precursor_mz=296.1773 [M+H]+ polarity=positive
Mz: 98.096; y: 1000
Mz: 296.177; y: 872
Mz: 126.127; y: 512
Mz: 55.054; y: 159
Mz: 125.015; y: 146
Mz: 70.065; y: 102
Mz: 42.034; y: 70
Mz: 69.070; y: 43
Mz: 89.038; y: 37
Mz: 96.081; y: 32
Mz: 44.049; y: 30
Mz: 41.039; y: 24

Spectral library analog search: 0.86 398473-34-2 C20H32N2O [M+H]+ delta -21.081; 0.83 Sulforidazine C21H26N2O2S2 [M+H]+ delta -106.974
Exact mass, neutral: 295.1703
Possible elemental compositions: C8H22FN9S (-0.9 ppm), C17H26ClNO (-0.9 ppm), C15H22FN3O2 (+1.4 ppm), C13H27FNO3P (-4.2 ppm), C10H23ClFN7 (+4.3 ppm); 8 CHNOPSFCl formulas within 5 ppm
What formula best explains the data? C17H26ClNO
Annotate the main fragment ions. 126.127 C8H16N+, 125.015 C7H6Cl+, 98.096 C6H12N+, 89.038 C7H5+, 70.065 C4H8N+, 69.070 C5H9+, 55.054 C4H7+, 42.034 C2H4N+
Signature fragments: 125.015 = chlorobenzyl
Compound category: Halobenzenes
Which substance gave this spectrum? Pitolisant
Top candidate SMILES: Clc1ccc(CCCOCCCN2CCCCC2)cc1
Which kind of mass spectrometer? Orbitrap ID-X, MSn scans merged into one pseudo-MS2
CE: merged NCE 20/40/45/60
